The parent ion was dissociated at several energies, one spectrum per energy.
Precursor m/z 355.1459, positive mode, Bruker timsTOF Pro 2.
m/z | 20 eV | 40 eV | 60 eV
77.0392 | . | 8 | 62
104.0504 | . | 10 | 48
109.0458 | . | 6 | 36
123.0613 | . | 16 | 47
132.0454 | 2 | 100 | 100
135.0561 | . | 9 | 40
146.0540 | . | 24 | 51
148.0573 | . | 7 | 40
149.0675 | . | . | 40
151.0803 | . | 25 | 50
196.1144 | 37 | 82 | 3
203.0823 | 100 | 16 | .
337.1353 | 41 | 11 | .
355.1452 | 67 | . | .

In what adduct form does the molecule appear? [M+H]+. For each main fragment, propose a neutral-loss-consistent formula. 337.1353 C20H18FN2O2+; 196.1144 C11H15FNO+; 151.0803 C9H10FN+; 148.0573 C9H7FN+; 146.0540 C10H7F+; 123.0613 C8H8F+; 109.0458 C7H6F+. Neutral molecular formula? C20H19FN2O3. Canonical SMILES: Cc1cc(C2CN(C(=O)Cc3noc4ccccc34)CCO2)ccc1F. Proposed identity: 2-(1,2-benzoxazol-3-yl)-1-[2-(4-fluoro-3-methylphenyl)morpholin-4-yl]ethan-1-one.
